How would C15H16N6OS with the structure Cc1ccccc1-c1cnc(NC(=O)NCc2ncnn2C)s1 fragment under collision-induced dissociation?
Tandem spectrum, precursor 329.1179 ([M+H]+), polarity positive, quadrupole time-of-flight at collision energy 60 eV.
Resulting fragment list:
INTENSE	134.0192 115.0552 217.0440 [C11H9N2OS+] 96.0568 [C4H6N3+] 84.0569 [C3H6N3+] 116.0626 85.9708 105.0708 130.0659 149.0428
MODERATE	147.0271 103.0551 148.0341 113.0831 [C4H9N4+] 145.0768 162.0383 [C9H8NS+]
